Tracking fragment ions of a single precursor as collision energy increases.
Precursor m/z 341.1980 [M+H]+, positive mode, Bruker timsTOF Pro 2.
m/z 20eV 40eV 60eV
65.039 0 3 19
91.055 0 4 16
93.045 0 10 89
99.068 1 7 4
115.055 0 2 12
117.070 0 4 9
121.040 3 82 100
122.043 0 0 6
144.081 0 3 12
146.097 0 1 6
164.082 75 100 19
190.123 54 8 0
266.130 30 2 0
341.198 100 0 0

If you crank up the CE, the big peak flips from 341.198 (C19H25N4O2+) to 121.040 (C6H5N2O+).
1. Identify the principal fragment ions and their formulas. 266.130 C16H16N3O+, 190.123 C12H16NO+, 164.082 C8H10N3O+, 144.081 C10H10N+, 121.040 C6H5N2O+, 115.055 C9H7+, 93.045 C5H5N2+, 91.055 C7H7+
2. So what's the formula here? C19H24N4O2
3. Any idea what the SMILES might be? Cc1ccc(C(=O)N(C)CC2OCCN(C)C2c2ccccc2)nn1
